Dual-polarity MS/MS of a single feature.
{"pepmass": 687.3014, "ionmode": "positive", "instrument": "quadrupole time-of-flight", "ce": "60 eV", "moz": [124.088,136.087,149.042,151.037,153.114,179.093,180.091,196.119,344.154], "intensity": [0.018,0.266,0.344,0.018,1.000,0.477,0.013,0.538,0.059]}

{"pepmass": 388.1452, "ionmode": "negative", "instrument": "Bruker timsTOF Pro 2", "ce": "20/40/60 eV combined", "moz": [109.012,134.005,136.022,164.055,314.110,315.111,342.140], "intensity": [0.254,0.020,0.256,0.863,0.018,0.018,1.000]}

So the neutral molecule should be 343.1471 from 687.3014 as [2M+H]+; 343.1470 from 388.1452 as [M+HCOO]-.
- State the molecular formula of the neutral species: C17H21N5OS
- Determine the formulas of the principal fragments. from the [2M+H]+ precursor, 196.119 C8H14N5O+, 179.093 C8H11N4O+, 153.114 C7H13N4+, 149.042 C9H9S+, 136.087 C7H10N3+
- Top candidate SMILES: O=C(NCc1nnc2n1CCCC2)NC1CCSc2ccccc21
